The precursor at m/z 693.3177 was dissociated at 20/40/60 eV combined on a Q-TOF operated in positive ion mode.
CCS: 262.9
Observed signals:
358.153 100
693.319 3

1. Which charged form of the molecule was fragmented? [2M+Na]+
2. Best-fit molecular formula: C20H21N3O2
3. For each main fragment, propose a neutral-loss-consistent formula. 358.153 C20H21N3NaO2+
